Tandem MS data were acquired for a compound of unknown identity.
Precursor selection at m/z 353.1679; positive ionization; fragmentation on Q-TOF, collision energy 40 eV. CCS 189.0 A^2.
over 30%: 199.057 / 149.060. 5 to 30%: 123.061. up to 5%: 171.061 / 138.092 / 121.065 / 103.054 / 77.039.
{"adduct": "[M+H]+", "neutral_mass": "352.1598", "precursor_ion": "C18H23F2N2O3+", "fragments": "199.057 C10H9F2O2+, 123.061 C8H8F+", "formula": "C18H22F2N2O3", "rdbe": "8", "groups": "amide; lactam; benzene ring", "smiles": "Cc1cc(C(=O)NC2CCC(=O)NC23CCC3)cc(C)c1OC(F)F"}
